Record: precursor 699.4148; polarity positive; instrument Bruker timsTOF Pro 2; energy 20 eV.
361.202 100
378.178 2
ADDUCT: [2M+Na]+
NEUTRAL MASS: 338.2118
FORMULA: C17H27FN4O2
